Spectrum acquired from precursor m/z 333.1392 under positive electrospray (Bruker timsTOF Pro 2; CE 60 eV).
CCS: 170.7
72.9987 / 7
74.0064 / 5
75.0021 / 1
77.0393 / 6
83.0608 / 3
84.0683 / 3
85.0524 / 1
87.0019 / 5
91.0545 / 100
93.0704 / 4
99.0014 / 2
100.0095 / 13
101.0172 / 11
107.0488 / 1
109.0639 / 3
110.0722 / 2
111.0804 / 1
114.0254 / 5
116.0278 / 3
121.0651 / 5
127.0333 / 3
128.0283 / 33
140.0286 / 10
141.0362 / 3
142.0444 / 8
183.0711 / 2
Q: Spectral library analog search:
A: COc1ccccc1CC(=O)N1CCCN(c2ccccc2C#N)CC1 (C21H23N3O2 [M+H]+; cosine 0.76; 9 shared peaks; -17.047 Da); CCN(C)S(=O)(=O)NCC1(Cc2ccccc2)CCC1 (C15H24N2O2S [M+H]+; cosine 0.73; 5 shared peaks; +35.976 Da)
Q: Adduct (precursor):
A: [M+H]+
Q: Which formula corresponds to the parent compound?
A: C16H20N4O2S
Q: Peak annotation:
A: 128.0283 C4H6N3S+, 100.0095 C3H4N2S+, 91.0545 C7H7+
Q: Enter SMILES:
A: Cc1nsc(N2CCN(C(=O)COc3ccccc3C)CC2)n1
